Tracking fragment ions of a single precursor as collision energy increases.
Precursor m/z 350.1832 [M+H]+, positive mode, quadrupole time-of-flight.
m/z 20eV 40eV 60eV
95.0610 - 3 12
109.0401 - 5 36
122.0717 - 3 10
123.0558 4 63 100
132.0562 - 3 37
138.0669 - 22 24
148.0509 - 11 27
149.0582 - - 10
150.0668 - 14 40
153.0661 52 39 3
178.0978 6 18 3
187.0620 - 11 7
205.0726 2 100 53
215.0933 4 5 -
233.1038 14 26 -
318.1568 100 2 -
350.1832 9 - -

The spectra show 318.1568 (C15H20N5O3+) as the strongest signal at low energy, with 123.0558 (C6H7N2O+) taking its place at high energy.
Major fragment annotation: 318.1568 C15H20N5O3+; 178.0978 C9H12N3O+; 153.0661 C7H9N2O2+; 150.0668 C7H8N3O+; 148.0509 C7H6N3O+; 138.0669 C6H8N3O+; 132.0562 C7H6N3+; 123.0558 C6H7N2O+. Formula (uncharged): C16H23N5O4. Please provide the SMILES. CCn1cc(OC2COCC2NC(=O)c2cn(C)nc2COC)cn1.
